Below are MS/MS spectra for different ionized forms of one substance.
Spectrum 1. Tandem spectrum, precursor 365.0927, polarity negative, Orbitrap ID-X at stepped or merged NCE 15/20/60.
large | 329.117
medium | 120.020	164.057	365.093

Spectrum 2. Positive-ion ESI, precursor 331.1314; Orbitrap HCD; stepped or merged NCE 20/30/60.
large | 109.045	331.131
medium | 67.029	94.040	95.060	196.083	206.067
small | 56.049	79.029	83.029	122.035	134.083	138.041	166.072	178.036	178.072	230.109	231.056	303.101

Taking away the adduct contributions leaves 330.1233 from 365.0927 as [M+Cl]-; 330.1241 from 331.1314 as [M+H]+.
{"formula": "C15H15FN6O2", "fragments": "from the [M+Cl]- precursor, 329.117 C15H14FN6O2-; 164.057 C6H6N5O-", "smiles": "c12nnn(CC)c1ncn(CC(=O)NCc1ccc(F)cc1)c2=O"}
